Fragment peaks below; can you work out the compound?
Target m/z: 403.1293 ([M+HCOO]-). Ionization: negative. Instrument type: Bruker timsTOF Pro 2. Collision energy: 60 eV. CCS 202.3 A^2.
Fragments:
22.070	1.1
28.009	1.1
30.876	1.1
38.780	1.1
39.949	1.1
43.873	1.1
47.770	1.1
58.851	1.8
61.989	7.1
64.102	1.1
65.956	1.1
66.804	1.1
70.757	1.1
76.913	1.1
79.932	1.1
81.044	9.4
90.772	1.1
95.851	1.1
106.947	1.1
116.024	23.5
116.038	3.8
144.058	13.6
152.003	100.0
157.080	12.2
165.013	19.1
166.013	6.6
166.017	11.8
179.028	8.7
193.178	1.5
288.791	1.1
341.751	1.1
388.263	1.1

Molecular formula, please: C17H19ClN6O. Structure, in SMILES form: C(=O)(NCC1CCN(c2ncc(C#N)cc2Cl)CC1)c1cnn(C)c1.
